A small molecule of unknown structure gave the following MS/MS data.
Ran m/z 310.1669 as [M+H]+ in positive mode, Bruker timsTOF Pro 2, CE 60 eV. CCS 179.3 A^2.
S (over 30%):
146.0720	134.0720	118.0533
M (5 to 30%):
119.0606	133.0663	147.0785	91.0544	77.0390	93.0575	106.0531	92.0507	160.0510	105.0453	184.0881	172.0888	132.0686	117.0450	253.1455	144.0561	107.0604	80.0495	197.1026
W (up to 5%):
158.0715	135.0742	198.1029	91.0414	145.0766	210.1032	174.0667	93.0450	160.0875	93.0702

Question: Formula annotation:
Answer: C17H19N5O
Question: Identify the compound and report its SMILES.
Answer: Cc1cc(N2CC3CCCC3(c3nnc(C)o3)C2)c(C#N)cn1
